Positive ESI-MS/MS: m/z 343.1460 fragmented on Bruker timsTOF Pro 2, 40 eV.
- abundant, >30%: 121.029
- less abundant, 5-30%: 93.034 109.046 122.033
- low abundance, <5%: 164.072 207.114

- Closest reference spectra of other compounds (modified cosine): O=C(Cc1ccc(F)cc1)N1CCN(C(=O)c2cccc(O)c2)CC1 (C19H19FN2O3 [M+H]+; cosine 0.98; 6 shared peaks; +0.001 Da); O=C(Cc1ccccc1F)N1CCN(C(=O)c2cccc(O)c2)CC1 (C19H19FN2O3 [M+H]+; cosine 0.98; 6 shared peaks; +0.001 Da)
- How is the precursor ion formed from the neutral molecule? [M+H]+
- What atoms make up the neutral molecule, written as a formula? C19H19FN2O3
- Is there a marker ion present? 109.046 = fluorobenzyl
- Which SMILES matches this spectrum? O=C(Cc1cccc(F)c1)N1CCN(C(=O)c2cccc(O)c2)CC1
